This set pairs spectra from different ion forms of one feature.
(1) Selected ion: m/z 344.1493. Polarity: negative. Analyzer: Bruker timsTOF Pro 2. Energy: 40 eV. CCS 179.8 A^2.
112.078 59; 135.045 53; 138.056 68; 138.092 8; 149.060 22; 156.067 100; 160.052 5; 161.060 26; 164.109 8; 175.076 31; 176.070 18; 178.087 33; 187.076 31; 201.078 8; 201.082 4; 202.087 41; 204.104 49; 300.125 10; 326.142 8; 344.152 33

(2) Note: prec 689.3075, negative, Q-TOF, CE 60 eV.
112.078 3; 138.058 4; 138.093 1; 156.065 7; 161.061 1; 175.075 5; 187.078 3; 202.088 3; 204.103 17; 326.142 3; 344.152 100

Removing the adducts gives 345.1566 from 344.1493 as [M-H]-; 345.1574 from 689.3075 as [2M-H]-.
Give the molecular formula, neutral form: C19H23NO5. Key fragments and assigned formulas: from the [2M-H]- precursor, 344.152 C19H22NO5-, 326.142 C19H20NO4-, 204.103 C12H14NO2-, 202.088 C12H12NO2-, 138.058 C7H8NO2-. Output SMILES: O=C(O)C1CCC(C(=O)N2CCCC2c2cccc3c2OCCO3)C1.
